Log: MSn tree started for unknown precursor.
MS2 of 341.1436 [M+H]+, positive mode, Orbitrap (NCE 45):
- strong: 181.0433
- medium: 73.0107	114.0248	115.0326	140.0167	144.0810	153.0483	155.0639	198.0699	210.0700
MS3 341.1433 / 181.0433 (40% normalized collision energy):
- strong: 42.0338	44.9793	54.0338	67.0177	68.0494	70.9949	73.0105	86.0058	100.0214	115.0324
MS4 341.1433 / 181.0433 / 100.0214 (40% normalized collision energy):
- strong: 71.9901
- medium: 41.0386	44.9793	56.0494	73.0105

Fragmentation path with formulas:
C18H21N4OS+, minus C10H12N2 gives C8H9N2OS+, minus C4H3NO gives C4H6NS+
Anyone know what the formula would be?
C18H20N4OS
Which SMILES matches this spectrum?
Cc1nc(NC2CC2)sc1C(=O)NCCc1c[nH]c2ccccc12
